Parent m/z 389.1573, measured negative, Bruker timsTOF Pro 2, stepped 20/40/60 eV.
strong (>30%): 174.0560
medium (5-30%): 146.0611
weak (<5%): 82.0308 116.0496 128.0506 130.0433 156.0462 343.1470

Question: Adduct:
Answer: [M+HCOO]-
Question: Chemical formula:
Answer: C16H20N6O3
Question: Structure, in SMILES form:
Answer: CN(C)C(=O)Cn1cnc(NC(=O)NC2c3ccccc3CC2O)n1
